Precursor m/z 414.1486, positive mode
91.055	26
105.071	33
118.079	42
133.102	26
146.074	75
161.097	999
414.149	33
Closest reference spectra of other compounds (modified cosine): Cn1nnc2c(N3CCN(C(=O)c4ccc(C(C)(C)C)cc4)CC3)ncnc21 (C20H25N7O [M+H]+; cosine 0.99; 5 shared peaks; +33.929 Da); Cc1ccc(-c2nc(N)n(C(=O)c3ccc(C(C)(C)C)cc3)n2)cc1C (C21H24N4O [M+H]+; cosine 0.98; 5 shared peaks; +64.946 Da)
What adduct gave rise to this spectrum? [M+H]+
Assigned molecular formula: C21H23N3O4S
Product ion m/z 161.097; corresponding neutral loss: C10H11N3O3S
Structural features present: ester; benzene ring; pyrazole
Q: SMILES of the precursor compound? Cc1ccc(S(=O)(=O)n2nc(OC(=O)c3ccc(C(C)(C)C)cc3)cc2N)cc1
Which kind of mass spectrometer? Bruker timsTOF Pro 2
Which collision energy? 20/40/60 eV combined
Collision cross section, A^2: 206.0
